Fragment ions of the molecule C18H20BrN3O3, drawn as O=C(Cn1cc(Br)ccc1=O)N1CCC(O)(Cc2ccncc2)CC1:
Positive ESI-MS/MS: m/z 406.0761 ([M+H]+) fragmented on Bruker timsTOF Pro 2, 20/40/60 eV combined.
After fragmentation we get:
MZ	146.097	155.945	157.961	175.124	185.956	193.134	213.950	406.077
Intensity	13	9	44	38	71	51	100	14
CCS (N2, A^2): 185.2
